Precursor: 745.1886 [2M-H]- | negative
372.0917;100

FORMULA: C19H19NO5S
FRAGMENTS: 372.0917 C19H18NO5S-
INSTRUMENT: Bruker timsTOF Pro 2
COLLISION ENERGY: 40 eV
CCS: 258.2
